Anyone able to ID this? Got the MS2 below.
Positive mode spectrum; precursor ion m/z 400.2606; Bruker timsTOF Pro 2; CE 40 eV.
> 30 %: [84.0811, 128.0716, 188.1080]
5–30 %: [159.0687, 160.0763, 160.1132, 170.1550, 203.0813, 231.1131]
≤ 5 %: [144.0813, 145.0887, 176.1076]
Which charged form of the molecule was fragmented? [M+H]+. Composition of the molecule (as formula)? C23H33N3O3. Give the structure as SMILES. CCOc1cccc2[nH]cc(CCNC(=O)N3CCC(OC4CCCC4)CC3)c12.
